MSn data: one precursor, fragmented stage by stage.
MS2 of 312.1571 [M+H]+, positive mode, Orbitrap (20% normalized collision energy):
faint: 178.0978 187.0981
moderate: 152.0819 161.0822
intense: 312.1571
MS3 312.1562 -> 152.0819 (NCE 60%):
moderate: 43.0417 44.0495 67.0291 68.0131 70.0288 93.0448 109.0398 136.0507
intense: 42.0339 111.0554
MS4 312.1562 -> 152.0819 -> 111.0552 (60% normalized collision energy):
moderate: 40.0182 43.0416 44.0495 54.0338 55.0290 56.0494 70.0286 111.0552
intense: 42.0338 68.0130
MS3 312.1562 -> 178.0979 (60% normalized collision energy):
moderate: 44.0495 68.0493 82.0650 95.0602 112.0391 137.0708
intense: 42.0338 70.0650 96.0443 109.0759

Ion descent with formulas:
C15H18N7O+ -(C8H8N4)-> C7H10N3O+ -(C2H3N)-> C5H7N2O+
C15H18N7O+ -(C6H6N4)-> C9H12N3O+
1. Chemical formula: C15H17N7O
2. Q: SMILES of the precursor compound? COc1cc(N2CCN(c3ccn4nccc4n3)CC2)ncn1
3. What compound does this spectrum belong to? 4-methoxy-6-(4-{pyrazolo[1,5-a]pyrimidin-5-yl}piperazin-1-yl)pyrimidine
